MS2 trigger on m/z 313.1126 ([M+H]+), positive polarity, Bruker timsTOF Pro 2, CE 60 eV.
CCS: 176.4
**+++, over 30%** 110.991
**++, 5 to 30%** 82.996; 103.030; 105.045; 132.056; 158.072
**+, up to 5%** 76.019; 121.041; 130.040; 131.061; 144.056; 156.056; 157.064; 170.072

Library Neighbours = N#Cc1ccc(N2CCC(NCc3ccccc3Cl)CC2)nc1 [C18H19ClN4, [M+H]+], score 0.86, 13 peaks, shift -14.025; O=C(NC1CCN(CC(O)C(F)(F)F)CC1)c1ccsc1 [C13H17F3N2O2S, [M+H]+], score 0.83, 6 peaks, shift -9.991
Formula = C16H16N4OS
Fragments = 132.056 C7H6N3+; 110.991 C5H3OS+; 105.045 C6H5N2+; 103.030 C6H3N2+; 82.996 C4H3S+
Groups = amide; nitrile; pyridine; piperidine; thiophene
Smiles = N#Cc1ccc(N2CCC(NC(=O)c3cccs3)CC2)nc1
